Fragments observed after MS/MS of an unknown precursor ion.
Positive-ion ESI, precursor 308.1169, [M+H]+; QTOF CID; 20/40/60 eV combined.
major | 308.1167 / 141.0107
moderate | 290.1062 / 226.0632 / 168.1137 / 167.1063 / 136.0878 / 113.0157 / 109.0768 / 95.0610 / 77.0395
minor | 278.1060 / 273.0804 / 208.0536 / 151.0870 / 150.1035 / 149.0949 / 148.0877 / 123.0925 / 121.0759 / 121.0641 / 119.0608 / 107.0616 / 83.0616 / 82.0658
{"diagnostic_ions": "77.0395 = phenyl", "formula": "C15H18ClN3O2", "rdbe": "8", "groups": "phenol, secondary amine, benzene ring, pyrazole, aryl chloride", "smiles": "Cn1cc(C2OCCC2NCc2cc(O)cc(Cl)c2)cn1"}
